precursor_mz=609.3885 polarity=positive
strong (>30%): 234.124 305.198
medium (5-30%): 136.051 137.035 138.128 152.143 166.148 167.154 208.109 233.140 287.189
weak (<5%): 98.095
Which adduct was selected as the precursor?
[2M+H]+
What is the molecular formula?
C16H24N4O2
SMILES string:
CCC1CN2CCCCC2CN1C(=O)c1ncc(OC)cn1
Name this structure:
2-{3-ethyl-octahydro-1H-pyrido[1,2-a]pyrazine-2-carbonyl}-5-methoxypyrimidine
Instrument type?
Bruker timsTOF Pro 2
Energy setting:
60 eV
CCS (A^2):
252.9
